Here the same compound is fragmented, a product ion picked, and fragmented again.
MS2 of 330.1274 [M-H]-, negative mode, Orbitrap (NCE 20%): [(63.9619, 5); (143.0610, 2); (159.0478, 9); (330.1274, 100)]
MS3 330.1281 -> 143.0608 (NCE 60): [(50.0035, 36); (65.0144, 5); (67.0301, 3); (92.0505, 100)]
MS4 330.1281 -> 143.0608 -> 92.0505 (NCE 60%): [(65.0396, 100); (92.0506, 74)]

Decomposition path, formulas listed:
C17H20N3O2S- -(C8H13NO2S)-> C9H7N2- -(C3HN)-> C6H6N-
FORMULA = C17H21N3O2S
SMILES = O=S(=O)(CC1CC2(CC2)C1)NCc1ccccc1-n1ccnc1
